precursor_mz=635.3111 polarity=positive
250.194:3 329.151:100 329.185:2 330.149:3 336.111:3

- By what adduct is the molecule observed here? [2M+Na]+
- Anyone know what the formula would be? C13H26N2O4S
- Determine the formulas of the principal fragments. 329.151 C13H26N2NaO4S+
- Which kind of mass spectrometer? Bruker timsTOF Pro 2
- Collision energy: 40 eV
- CCS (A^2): 238.7
